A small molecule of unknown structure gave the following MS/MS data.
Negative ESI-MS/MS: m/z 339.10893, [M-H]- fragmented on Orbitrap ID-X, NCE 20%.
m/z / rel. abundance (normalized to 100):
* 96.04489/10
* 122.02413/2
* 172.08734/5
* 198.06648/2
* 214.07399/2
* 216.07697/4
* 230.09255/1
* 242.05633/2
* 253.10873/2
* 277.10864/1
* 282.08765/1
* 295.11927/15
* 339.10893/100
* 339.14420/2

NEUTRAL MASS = 340.1172
PRECURSOR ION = C17H15N4O4-
FRAGMENTS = 295.11927 C16H15N4O2-, 216.07697 C11H10N3O2-, 172.08734 C10H10N3-, 96.04489 C5H6NO-
NEUTRAL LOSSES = CO2 (carbon dioxide) to 295.11927
FORMULA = C17H16N4O4
RDBE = 12
GROUPS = carboxylic acid, amide, benzene ring, pyrazole
SMILES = Cc1noc(C)c1C(=O)Nc1cccc(-n2ncc(C(=O)O)c2C)c1
